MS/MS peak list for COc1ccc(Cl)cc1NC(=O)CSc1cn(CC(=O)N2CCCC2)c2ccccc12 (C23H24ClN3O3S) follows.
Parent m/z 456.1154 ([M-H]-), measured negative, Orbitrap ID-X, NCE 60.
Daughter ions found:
intense (over 30%): m/z 140.998, 147.014, 160.022, 167.985
moderate (5 to 30%): m/z 200.016
